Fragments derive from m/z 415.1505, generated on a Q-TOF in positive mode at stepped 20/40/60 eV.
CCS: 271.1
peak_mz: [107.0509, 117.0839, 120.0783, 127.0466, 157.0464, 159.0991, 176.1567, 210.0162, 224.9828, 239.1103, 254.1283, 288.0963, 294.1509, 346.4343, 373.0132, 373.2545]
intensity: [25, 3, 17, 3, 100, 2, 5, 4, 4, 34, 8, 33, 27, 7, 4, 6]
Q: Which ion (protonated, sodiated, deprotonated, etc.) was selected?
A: [M+NH4]+
Q: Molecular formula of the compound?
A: C19H21F2NO4S
Q: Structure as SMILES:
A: CN(Cc1ccc(OC(F)F)cc1)S(=O)(=O)CCc1ccc2c(c1)CCO2
